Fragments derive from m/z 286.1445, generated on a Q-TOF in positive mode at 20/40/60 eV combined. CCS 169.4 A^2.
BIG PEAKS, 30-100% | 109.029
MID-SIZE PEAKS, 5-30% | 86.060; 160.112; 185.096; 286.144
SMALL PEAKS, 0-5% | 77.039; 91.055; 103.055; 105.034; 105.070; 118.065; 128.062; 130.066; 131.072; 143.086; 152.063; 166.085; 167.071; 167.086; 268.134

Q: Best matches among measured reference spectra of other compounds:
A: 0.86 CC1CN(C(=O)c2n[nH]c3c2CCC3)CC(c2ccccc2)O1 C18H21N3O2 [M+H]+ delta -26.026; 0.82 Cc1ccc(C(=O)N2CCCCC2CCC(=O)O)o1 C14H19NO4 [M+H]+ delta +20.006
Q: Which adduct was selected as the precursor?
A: [M+H]+
Q: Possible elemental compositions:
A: C8H21FN5O3P (+2.2 ppm), C17H19NO3 (+2.6 ppm), C12H20ClN5O (+5.6 ppm), C10H24FN3OS2 (+9.6 ppm); 23 CHNOPSFCl formulas within 10 ppm
Q: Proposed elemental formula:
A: C17H19NO3
Q: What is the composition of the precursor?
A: C17H20NO3+
Q: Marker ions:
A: 91.055 = benzyl/tropylium
Q: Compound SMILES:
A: Cc1ccc(C(=O)N2CC(C)OC(c3ccccc3)C2)o1
